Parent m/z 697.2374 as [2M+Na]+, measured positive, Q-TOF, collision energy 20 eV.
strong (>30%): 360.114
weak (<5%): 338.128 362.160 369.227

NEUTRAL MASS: 337.1238
FORMULA: C16H17F2N3O3
